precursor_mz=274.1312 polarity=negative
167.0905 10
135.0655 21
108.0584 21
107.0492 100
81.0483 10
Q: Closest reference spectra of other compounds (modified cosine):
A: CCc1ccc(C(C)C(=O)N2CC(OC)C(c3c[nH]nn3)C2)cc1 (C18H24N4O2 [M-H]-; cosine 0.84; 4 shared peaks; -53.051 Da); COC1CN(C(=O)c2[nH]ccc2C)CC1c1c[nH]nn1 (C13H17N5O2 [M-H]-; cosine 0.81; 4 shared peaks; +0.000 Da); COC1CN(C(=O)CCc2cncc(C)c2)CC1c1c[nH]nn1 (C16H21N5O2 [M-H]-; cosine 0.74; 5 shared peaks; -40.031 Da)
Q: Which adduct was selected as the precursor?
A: [M-H]-
Q: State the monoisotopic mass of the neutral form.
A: 275.1382
Q: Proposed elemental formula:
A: C13H17N5O2
Q: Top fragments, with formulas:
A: 108.0584 C5H6N3-
Q: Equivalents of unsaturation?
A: 8
Q: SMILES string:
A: c1(C2CN(C(=O)c3cc[nH]c3C)CC2OC)c[nH]nn1
Q: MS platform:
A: Bruker timsTOF Pro 2
Q: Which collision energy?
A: 60 eV
Q: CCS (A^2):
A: 170.1
